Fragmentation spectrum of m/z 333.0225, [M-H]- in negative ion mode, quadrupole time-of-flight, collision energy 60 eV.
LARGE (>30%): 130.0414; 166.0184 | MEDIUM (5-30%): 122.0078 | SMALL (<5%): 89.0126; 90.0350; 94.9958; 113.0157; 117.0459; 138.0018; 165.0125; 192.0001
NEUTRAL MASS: 334.0291
PRECURSOR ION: C14H10ClN4O2S-
FRAGMENTS: 166.0184 C7H5ClN3-; 130.0414 C7H4N3-; 122.0078 C6H4NS-; 117.0459 C7H5N2-; 94.9958 C5H3S-
FORMULA: C14H11ClN4O2S
RDBE: 11
GROUPS: amide, benzene ring, thiophene, pyrazole, aryl chloride
SMILES: O=C(CNC(=O)c1ccsc1)Nc1n[nH]c2c(Cl)cccc12
